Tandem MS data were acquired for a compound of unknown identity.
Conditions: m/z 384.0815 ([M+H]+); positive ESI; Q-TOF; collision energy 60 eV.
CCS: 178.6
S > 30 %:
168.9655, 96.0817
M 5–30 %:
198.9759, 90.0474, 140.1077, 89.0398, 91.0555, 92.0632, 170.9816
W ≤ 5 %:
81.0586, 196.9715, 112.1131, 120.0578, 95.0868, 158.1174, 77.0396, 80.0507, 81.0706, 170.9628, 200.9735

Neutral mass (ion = [M+H]+): 384.0815 - 1.0073 = 383.0742 Da.
Allowing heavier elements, C17H22BrNO4 fits at +2.6 ppm (RDBE 7).
Given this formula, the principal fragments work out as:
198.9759 C8H8BrO+, loss of C9H15NO3
168.9655 C7H6Br+, loss of C10H17NO4
140.1077 C8H14NO+, loss of C9H9BrO3
96.0817 C6H10N+, loss of C11H13BrO4
90.0474 C7H6+, loss of C10H17BrNO4
Structural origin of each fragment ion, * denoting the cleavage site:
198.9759 *Cc1cc(Br)ccc1OC
168.9655 *Cc1cc(Br)ccc1*
96.0817 *CC1CCCN(*)C1
The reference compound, COc1ccc(Br)cc1CC(=O)N1CCCC(CCC(=O)O)C1, has the formula C17H22BrNO4.
